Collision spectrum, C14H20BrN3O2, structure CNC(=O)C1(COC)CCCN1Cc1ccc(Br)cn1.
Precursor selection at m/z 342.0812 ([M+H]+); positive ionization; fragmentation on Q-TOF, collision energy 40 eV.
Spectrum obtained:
s over 30% | 113.0838 [C6H11NO+] 98.0603 [C5H8NO+] 283.0447 [C12H16BrN2O+] 251.0181 [C11H12BrN2+] 169.9603 [C6H5BrN+]
m 5 to 30% | 279.0134 [C12H12BrN2O+] 253.0341 [C11H14BrN2+] 209.9919 [C9H9BrN+] 80.0502 [C5H6N+] 83.0735 [C5H9N+] 171.9755 [C6H7BrN+]
w up to 5% | 207.9758 [C9H7BrN+] 157.9602 [C5H5BrN+] 112.0759 [C6H10NO+] 82.0654 [C5H8N+]
Ion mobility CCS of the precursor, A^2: 169.9
